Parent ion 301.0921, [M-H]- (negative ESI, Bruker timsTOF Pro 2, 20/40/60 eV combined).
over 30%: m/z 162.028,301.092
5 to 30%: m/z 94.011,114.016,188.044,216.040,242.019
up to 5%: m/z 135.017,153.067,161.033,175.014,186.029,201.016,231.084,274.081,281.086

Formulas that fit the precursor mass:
C12H13F3N4O2 (+1.0 ppm), C11H17F3O6 (+5.5 ppm), C15H20F2S2 (+6.4 ppm); 50 CHNOPSFCl formulas within 10 ppm
Assigned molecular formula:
C12H13F3N4O2
Interpreted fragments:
242.019 C9H3F3N3O2-, 216.040 C8H5F3N3O-, 188.044 C7H5F3N3-, 162.028 C5H3F3N3-, 114.016 C5H2F2N-
What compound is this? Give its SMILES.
c1(NC2CC(=O)N(C(C)C)C2=O)ccc(C(F)(F)F)nn1
Q: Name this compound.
1-(propan-2-yl)-3-{[6-(trifluoromethyl)pyridazin-3-yl]amino}pyrrolidine-2,5-dione
